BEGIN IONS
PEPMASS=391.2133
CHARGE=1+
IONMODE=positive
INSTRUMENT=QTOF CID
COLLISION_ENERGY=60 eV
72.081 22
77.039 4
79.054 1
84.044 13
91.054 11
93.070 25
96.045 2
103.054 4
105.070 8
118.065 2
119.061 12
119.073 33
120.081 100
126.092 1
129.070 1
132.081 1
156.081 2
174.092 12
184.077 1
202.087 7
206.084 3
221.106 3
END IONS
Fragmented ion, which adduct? [M+H]+. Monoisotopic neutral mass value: 390.2056. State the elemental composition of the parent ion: C23H27N4O2+. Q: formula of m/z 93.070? C7H9+. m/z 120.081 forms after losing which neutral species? C15H17N3O2. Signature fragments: 91.054 = benzyl/tropylium; 77.039 = phenyl. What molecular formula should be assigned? C23H26N4O2. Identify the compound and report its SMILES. CC(C)N1CC(C(=O)NCc2ccc(Cn3cnc4ccccc43)cc2)CC1=O. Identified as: N-({4-[(1H-1,3-benzodiazol-1-yl)methyl]phenyl}methyl)-5-oxo-1-(propan-2-yl)pyrrolidine-3-carboxamide.
